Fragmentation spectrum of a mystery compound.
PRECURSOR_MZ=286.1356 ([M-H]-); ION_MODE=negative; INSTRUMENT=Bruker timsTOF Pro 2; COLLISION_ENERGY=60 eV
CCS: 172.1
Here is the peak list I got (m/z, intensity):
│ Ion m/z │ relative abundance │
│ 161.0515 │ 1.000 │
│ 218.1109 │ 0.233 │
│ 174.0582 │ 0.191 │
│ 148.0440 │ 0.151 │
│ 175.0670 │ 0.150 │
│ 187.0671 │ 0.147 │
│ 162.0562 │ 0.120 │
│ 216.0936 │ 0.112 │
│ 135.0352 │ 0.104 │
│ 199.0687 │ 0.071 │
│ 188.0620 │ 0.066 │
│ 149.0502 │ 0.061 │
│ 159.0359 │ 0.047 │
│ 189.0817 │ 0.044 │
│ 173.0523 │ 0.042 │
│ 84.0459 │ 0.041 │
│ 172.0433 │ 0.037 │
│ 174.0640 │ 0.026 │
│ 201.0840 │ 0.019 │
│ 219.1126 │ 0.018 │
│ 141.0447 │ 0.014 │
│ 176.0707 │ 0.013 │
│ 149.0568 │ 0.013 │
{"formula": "C16H18FN3O", "smiles": "C(=O)(C1CC1)N1CCC(c2nc3c(F)cccc3[nH]2)CC1"}
